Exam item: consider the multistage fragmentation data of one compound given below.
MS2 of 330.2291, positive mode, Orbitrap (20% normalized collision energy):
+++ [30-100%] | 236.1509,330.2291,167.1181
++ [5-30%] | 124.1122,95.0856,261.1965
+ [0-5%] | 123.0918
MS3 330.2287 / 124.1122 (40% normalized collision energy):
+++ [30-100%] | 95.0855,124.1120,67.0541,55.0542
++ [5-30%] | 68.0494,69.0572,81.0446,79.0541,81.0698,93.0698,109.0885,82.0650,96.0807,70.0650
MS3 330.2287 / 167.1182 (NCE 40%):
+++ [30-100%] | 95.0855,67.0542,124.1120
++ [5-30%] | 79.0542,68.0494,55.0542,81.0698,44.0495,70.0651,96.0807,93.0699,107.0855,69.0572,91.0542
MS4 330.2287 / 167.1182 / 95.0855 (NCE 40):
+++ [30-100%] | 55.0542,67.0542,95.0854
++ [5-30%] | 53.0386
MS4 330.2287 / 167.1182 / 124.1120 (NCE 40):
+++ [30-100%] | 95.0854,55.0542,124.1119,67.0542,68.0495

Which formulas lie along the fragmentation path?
C18H28N5O+, minus C10H14N4O gives C8H14N+
C18H28N5O+, minus C9H13N3 gives C9H15N2O+, minus C2H4N2O gives C7H11+
C18H28N5O+, minus C9H13N3 gives C9H15N2O+, minus CHNO gives C8H14N+
Q: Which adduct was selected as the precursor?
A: [M+H]+
Q: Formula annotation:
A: C18H27N5O
Q: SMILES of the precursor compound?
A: c1nncn1CC1CN(C(=O)NC2CCCC23CC3)CC12CCC2
Q: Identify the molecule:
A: N-{spiro[2.4]heptan-4-yl}-8-[(4H-1,2,4-triazol-4-yl)methyl]-6-azaspiro[3.4]octane-6-carboxamide
